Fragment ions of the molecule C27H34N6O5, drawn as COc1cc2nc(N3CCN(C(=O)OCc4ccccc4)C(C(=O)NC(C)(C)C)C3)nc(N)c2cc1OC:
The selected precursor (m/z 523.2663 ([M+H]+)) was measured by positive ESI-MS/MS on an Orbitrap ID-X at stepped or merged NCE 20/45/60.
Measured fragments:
65.0384:5
91.0540:100 C7H7+
220.0960:3 C12H14NO3+
221.1037:6 C10H13N4O2+
233.1037:6 C11H13N4O2+
245.1036:10 C12H13N4O2+
247.1197:3 C12H15N4O2+
259.1188:4 C13H15N4O2+
271.1196:2 C14H15N4O2+
286.1304:3 C14H16N5O2+
287.1384:8 C16H19N2O3+
288.1463:20 C14H18N5O2+
331.1278:5
332.1357:19 C15H18N5O4+
523.2664:21 C27H35N6O5+
